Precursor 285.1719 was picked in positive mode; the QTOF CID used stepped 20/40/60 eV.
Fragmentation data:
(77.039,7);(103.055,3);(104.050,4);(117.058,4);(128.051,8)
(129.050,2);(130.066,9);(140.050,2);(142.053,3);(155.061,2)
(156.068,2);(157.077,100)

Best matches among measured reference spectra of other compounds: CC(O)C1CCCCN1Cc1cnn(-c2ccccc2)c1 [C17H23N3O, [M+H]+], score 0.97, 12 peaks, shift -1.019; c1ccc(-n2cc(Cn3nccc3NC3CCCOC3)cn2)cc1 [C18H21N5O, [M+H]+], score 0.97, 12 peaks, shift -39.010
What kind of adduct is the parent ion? [M+H]+
Deduce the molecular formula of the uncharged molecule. C16H20N4O
Which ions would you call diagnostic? 77.039 = phenyl
Structure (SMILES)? NC(=O)C1CCCCN1Cc1cnn(-c2ccccc2)c1
